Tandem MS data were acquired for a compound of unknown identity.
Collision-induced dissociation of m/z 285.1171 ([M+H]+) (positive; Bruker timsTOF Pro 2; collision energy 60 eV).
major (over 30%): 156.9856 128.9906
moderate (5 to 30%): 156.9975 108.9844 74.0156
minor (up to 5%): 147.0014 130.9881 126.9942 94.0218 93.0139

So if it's [M+H]+, the molecule itself is 285.1171 - 1.0073 = 284.1098 Da.
30 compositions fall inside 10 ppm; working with C14H18ClFN2O (+2.3 ppm; RDBE 6).
Sub-formulas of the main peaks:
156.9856 C7H3ClFO+, loss of C7H16N2
128.9906 C6H3ClF+, loss of C8H16N2O
108.9844 C6H2Cl+, loss of C8H17FN2O
74.0156 C6H2+, loss of C8H17ClFN2O
Each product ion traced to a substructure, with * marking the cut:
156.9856 *C(=O)c1cccc(F)c1Cl
128.9906 *c1cccc(F)c1Cl
108.9844 *c1cccc(*)c1Cl
Verdict: 2-[1-(2-chloro-3-fluorobenzoyl)piperidin-2-yl]ethan-1-amine, formula C14H18ClFN2O, SMILES NCCC1CCCCN1C(=O)c1cccc(F)c1Cl.
